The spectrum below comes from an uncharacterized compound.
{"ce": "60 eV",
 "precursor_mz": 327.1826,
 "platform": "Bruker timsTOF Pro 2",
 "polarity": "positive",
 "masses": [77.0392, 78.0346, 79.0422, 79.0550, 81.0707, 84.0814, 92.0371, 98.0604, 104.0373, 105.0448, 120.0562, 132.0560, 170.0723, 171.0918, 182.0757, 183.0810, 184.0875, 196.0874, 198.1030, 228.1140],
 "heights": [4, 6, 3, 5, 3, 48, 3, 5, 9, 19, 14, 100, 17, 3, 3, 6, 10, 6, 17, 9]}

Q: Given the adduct [M+H]+, what is the neutral mass? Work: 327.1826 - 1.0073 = 326.1753 Da.
A 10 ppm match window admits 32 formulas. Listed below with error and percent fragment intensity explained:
C11H22N10S +1.1 ppm, 77%
C18H22N4O2 +3.2 ppm, 100%
C15H26N4O2S -7.1 ppm, 77%
C13H20F2N8 -7.9 ppm, 78%
C11H19FN10O +7.9 ppm, 90%
Top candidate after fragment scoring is C18H22N4O2 at +3.2 ppm with RDBE 10.
My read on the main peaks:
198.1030 C12H12N3+, loss of C6H11NO2
184.0875 C11H10N3+, loss of C7H13NO2
170.0723 C10H8N3+, loss of C8H15NO2
132.0560 C7H6N3+, loss of C11H17NO2
120.0562 C6H6N3+, loss of C12H17NO2
105.0448 C6H5N2+, loss of C12H18N2O2
84.0814 C5H10N+, loss of C13H13N3O2
The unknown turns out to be 4-[7a-(pyrrolidine-1-carbonyl)-octahydropyrano[3,4-c]pyrrol-2-yl]pyridine-3-carbonitrile; its formula is C18H22N4O2 and its SMILES is N#Cc1cnccc1N1CC2COCCC2(C(=O)N2CCCC2)C1.
